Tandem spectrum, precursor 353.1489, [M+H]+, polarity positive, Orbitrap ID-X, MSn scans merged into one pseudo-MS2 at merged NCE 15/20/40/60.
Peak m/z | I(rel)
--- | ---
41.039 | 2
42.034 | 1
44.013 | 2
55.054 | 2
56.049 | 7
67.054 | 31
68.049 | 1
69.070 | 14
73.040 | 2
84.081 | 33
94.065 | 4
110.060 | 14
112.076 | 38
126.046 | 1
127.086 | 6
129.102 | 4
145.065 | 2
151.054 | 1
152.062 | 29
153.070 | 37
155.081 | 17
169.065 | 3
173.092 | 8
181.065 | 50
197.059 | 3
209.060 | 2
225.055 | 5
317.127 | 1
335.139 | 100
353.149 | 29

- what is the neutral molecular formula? C20H20N2O4
- What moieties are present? carboxylic acid, amide, benzene ring, piperidine
- Structure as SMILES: NC(=O)C1CCN(C(=O)c2ccccc2-c2ccccc2C(=O)O)CC1
